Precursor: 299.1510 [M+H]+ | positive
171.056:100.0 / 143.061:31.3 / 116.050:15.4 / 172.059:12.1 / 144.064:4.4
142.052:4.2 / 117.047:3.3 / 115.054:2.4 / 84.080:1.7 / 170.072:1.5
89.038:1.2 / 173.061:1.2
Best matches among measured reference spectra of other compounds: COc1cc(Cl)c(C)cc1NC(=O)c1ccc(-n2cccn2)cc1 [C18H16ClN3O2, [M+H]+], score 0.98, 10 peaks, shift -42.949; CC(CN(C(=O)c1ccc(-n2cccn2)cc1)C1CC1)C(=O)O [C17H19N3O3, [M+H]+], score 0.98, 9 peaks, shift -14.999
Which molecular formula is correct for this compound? C16H18N4O2
Chemical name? N-(2-oxoazepan-3-yl)-4-(1H-pyrazol-1-yl)benzamide
Assigned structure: O=C(NC1CCCCNC1=O)c1ccc(-n2cccn2)cc1
Instrument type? Bruker timsTOF Pro 2
Collision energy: 40 eV
CCS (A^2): 172.1
